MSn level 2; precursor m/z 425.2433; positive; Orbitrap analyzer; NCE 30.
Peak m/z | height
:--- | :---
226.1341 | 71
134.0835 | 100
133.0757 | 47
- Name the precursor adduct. [M+H]+
- Give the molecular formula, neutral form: C26H28N6
- Chemical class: Organoheterocyclic compounds > Pyridines and derivatives > 2-pyridylmethylamines
- In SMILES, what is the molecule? c1ccc(CN(CCN(Cc2ccccn2)Cc2ccccn2)Cc2ccccn2)nc1
- Chemical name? TPEN
